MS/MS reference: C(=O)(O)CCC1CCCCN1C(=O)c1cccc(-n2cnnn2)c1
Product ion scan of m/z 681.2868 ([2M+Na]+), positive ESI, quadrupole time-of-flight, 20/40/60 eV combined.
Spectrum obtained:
High at m/z 324.133; 352.137 [C16H19N5NaO3+].
Low at m/z 97.065 [C6H9O+]; 162.089 [C8H13NNaO+].
